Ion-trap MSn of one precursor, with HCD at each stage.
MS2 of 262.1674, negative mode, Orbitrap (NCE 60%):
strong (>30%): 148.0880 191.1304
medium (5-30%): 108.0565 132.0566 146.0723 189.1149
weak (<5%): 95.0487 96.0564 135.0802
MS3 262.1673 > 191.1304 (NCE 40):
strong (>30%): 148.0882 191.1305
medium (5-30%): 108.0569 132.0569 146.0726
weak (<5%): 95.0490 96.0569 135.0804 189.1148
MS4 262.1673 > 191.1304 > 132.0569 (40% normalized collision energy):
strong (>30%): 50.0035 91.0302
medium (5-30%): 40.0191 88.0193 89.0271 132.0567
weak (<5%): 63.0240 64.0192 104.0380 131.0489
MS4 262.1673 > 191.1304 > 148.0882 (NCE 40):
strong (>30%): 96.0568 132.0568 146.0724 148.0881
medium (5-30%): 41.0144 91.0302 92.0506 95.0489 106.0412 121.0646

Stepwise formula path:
C13H20N5O- -(C3H5NO)-> C10H15N4- -(C3H9N)-> C7H6N3-
C13H20N5O- -(C3H5NO)-> C10H15N4- -(C2H5N)-> C8H10N3-
{"adduct": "[M-H]-", "formula": "C13H21N5O", "smiles": "CCNC(=O)N1CC(c2n[nH]c(C)n2)C(C2CC2)C1"}
